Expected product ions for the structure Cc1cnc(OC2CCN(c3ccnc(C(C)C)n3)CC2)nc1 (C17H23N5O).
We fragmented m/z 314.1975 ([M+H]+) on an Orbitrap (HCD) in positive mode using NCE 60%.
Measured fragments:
mz	Int. [%]	annotation
150.1025	100	C8H12N3+
204.1495	21	C12H18N3+
176.1182	13	C10H14N3+
121.0760	12	C7H9N2+
111.0552	7	C5H7N2O+
79.0290	6	C4H3N2+
91.0541	3
67.0542	2	C5H7+
